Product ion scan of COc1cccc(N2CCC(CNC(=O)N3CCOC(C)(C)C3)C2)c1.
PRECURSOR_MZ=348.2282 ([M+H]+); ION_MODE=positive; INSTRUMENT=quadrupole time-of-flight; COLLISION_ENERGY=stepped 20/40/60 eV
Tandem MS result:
(70.029 3%)[C3H4NO+]  (73.065 2%)[C4H9O+]  (116.108 11%)[C6H14NO+]  (136.076 8%)[C8H10NO+]  (162.092 3%)[C10H12NO+]  (175.099 3%)[C11H13NO+]  (188.108 14%)[C12H14NO+]  (190.121 8%)  (233.129 100%)[C13H17N2O2+]  (348.229 12%)[C19H30N3O3+]
